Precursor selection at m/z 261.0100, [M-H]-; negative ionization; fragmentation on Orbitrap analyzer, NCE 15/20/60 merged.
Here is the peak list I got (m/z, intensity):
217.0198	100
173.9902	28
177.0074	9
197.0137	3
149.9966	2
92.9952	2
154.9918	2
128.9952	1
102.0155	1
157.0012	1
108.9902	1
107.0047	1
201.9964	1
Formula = C7H4F6N2O2
Smiles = Cn1nc(C(F)(F)F)c(C(=O)O)c1C(F)(F)F
